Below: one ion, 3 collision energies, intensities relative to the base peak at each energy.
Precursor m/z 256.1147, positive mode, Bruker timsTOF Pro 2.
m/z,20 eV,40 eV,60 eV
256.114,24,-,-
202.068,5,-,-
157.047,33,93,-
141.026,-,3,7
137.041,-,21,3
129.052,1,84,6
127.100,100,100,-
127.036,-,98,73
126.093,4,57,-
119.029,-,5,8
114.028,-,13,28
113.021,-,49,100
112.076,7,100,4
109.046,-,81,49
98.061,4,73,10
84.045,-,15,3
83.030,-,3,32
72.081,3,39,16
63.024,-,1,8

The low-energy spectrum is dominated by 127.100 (C7H13NO+), the high-energy spectrum by 113.021 (C6H3F2+).
Ion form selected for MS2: [M+H]+
Identify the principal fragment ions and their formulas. 157.047 C8H7F2O+; 129.052 C7H7F2+; 127.100 C7H13NO+; 127.036 C7H5F2+; 126.093 C7H12NO+; 114.028 C6H4F2+; 113.021 C6H3F2+; 112.076 C6H10NO+
Which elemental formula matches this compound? C13H15F2NO2
Give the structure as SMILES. CC(Oc1ccc(F)c(F)c1)C(=O)NCC1CC1
Name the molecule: N-(cyclopropylmethyl)-2-(3,4-difluorophenoxy)propanamide
